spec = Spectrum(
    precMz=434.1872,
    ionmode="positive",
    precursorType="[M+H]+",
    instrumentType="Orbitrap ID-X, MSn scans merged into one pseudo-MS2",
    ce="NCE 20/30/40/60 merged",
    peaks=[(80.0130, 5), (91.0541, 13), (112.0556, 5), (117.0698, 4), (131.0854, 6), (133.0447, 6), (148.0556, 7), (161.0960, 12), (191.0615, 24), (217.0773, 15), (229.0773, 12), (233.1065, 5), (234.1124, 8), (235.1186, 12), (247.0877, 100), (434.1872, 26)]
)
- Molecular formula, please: C25H24FN3O3
- Main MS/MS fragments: 217.0773 C12H10FN2O+, 191.0615 C10H8FN2O+, 91.0541 C7H7+
- Annotated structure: O=C(N1CC(n2nc(-c3cccc(F)c3)ccc2=O)C1)C1(c2ccccc2)CCOCC1
